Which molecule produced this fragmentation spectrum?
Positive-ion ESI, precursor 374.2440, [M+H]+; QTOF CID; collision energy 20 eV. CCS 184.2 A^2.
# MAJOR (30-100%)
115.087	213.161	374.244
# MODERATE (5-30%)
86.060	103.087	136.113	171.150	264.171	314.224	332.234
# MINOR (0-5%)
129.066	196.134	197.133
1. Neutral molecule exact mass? 373.2365
2. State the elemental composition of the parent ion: C21H32N3O3+
3. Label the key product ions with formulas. 332.234 C19H30N3O2+; 314.224 C19H28N3O+; 264.171 C14H22N3O2+; 213.161 C11H21N2O2+; 171.150 C9H19N2O+; 136.113 C9H14N+; 115.087 C5H11N2O+; 86.060 C4H8NO+
4. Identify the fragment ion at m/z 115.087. C5H11N2O+
5. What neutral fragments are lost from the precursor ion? C2H2O (ketene) to 332.234
6. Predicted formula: C21H31N3O3
7. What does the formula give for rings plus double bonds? 8
8. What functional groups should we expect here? amide, urea, benzene ring
9. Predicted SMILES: CC(=O)N1CCN(C(=O)NCCCc2ccccc2)CCC12CCOCC2
